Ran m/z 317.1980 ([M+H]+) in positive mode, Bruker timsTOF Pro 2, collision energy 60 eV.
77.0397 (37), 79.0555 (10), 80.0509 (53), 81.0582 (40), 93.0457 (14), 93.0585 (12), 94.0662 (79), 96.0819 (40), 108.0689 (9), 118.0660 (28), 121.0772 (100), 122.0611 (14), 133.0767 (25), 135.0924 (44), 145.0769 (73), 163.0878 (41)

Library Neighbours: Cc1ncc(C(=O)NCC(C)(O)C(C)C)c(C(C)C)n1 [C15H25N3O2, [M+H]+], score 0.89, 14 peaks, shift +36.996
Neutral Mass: 316.1899
Candidate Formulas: C17H24N4O2 (+2.5 ppm), C15H29N2O3P (-2.7 ppm), C14H28ClF3N2 (+4.5 ppm); 18 CHNOPSFCl formulas within 10 ppm
Formula: C17H24N4O2
Smiles: Cc1ncc(C(=O)NC(C)Cc2c(C)noc2C)c(C(C)C)n1
